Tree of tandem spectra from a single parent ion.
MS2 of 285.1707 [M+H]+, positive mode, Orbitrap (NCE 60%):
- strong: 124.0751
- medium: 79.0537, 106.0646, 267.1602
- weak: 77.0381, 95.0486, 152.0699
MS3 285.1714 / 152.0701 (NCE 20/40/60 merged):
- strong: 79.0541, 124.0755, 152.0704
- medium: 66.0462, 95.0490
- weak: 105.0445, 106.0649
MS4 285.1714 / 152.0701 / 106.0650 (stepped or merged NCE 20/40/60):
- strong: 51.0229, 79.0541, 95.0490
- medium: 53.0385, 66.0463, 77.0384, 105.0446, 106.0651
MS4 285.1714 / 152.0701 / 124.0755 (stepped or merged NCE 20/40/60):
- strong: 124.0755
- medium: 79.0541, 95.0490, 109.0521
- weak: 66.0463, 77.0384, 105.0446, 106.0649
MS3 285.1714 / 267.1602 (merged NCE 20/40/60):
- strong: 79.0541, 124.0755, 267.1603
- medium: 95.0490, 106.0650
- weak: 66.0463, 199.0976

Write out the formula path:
C16H21N4O+, minus H2O gives C16H19N4+
1. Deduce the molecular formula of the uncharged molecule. C16H20N4O
2. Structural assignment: c1(CC)ccnc(C(=O)Nc2cc(C3CCCC3)[nH]n2)c1
